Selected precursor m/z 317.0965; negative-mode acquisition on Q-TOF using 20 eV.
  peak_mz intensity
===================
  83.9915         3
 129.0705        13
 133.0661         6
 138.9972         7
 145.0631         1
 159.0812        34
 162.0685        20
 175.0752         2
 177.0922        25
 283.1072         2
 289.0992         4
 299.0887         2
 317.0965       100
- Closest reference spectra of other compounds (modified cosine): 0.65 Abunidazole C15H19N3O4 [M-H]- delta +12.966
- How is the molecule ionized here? [M-H]-
- Neutral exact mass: 318.1038
- Based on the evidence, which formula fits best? C16H18N2O3S
- Main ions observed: 177.0922 C11H13O2-; 162.0685 C10H10O2-; 159.0812 C11H11O-
- Annotation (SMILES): c1cc(OC)ccc1C1(C(=O)NCc2nccs2)CC(O)C1
